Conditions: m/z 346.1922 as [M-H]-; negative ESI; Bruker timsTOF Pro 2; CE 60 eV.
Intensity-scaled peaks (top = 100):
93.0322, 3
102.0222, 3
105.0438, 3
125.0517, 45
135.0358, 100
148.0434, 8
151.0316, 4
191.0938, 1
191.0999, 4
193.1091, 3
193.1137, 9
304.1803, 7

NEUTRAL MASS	347.2009
PRECURSOR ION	C19H25FN3O2-
FRAGMENTS	304.1803 C17H23FN3O-, 193.1137 C11H14FN2-, 191.0999 C11H12FN2-, 151.0316 C7H4FN2O-, 148.0434 C8H5FN2-, 135.0358 C7H4FN2-, 125.0517 C6H6FN2-, 105.0438 C6H5N2-
NEUTRAL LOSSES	C2H2O (ketene) to 304.1803
FORMULA	C19H26FN3O2
RDBE	8
GROUPS	amide, aniline nitrogen, benzene ring, piperidine, aryl fluoride
SMILES	CC(=O)N1CCC(C(=O)Nc2cc(F)ccc2N2CCCCC2)CC1
